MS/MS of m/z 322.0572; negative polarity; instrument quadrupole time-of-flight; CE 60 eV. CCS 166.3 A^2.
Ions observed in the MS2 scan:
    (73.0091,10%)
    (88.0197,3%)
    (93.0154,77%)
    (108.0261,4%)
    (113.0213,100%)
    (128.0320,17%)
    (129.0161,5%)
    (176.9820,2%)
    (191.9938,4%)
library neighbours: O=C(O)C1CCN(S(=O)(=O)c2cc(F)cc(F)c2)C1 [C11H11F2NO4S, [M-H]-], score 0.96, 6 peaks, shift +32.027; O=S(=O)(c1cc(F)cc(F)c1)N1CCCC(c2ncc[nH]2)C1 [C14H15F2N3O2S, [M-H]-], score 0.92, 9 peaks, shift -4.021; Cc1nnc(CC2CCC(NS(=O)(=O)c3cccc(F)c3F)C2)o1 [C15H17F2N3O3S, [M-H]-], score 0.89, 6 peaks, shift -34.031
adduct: [M-H]-
neutral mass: 323.0639
formula: C12H15F2NO5S
fragments: 113.0213 C6H3F2-
name: ethyl 3-(3,5-difluorobenzenesulfonamido)-2-hydroxy-2-methylpropanoate
smiles: CCOC(=O)C(C)(O)CNS(=O)(=O)c1cc(F)cc(F)c1
